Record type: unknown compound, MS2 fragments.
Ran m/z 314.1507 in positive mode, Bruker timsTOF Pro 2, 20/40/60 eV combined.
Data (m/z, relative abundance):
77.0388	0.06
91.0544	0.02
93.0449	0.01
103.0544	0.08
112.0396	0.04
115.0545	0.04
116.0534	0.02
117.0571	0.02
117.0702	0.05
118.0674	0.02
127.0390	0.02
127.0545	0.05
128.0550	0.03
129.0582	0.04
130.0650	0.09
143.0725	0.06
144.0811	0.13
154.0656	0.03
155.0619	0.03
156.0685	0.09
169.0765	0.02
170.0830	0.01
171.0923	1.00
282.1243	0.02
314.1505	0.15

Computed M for [M+H]+: 314.1507 - 1.0073 = 313.1434
The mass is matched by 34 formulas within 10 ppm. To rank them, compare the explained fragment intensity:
C10H16FN9O2 +7.4 ppm, 91%
C17H19N3O3 +2.5 ppm, 90%
C12H17F2N7O -9.1 ppm, 89%
C11H20N7O2P +5.8 ppm, 88%
C15H16FN7 -5.4 ppm, 87%
Both C17H19N3O3 and C10H16FN9O2 account for the product ions equally. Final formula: C17H19N3O3 (+2.5 ppm, RDBE 10).
Annotated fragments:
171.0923 C11H11N2+, loss of C6H9NO3
156.0685 C10H8N2+, loss of C7H12NO3
144.0811 C10H10N+, loss of C7H10N2O3
143.0725 C10H9N+, loss of C7H11N2O3
130.0650 C9H8N+, loss of C8H12N2O3
129.0582 C9H7N+, loss of C8H13N2O3
112.0396 C5H6NO2+, loss of C12H14N2O
103.0544 C8H7+, loss of C9H13N3O3
77.0388 C6H5+, loss of C11H15N3O3; phenyl
These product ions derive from COC(=O)C1CC1C(=O)NC(C)c1cccc(-n2cccn2)c1, molecular formula C17H19N3O3.
